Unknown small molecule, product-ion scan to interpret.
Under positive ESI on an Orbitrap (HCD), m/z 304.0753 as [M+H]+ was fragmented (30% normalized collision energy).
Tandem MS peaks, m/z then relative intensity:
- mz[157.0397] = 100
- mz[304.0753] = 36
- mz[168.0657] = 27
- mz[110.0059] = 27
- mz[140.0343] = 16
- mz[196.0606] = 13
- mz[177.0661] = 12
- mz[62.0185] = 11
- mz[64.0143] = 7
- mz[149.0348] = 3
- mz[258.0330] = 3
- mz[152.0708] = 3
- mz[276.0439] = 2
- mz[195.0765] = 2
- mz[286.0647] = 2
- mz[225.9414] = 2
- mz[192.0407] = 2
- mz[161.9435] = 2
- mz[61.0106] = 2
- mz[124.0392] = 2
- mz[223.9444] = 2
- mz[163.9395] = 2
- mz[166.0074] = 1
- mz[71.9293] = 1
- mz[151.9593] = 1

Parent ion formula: C14H14N3O3S+. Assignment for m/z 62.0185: C2H6S+. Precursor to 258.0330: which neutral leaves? C2H6O. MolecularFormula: C14H13N3O3S. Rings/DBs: 10. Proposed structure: O=C(c1ccc2nccnc2c1)N1CC2CC1CS2(=O)=O.
